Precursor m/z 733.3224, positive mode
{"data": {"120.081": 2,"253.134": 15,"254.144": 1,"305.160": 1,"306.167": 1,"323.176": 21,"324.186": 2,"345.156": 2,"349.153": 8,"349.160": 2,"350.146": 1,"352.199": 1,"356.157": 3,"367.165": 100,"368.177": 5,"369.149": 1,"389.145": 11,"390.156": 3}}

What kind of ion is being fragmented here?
[2M+H]+
MolecularFormula:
C21H22N2O4
2D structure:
CC(C)(C(=O)O)C(=O)Nc1ccc(CC(=O)N2CCc3ccccc32)cc1
Instrument:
Bruker timsTOF Pro 2
CE:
40 eV
CCS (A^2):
268.3
